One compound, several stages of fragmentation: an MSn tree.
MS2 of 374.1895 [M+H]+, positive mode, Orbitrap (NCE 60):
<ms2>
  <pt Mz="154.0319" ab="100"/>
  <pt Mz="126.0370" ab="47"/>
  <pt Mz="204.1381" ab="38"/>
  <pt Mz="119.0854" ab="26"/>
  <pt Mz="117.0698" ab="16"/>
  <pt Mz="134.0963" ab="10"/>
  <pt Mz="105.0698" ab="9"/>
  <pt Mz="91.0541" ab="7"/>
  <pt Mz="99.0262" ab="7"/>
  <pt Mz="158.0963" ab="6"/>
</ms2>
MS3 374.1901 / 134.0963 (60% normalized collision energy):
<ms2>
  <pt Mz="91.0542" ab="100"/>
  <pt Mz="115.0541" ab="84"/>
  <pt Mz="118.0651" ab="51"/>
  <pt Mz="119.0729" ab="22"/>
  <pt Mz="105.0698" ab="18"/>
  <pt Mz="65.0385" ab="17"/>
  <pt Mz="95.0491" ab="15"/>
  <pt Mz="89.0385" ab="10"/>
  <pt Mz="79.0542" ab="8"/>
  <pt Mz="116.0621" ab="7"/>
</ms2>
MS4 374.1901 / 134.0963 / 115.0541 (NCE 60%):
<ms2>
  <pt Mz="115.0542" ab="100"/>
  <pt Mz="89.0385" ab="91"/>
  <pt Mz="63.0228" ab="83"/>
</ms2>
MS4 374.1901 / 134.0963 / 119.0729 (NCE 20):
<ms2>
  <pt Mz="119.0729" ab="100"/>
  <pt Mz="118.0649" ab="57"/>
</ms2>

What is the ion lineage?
C20H28N3O2S+, minus C11H16N2O2S gives C9H12N+, minus H5N gives C9H7+
C20H28N3O2S+, minus C11H16N2O2S gives C9H12N+, minus CH3 gives C8H9N+
formula	C20H27N3O2S
smiles	CCc1csc(CC(=O)NC(CN2CCOCC2)c2ccc(C)cc2)n1
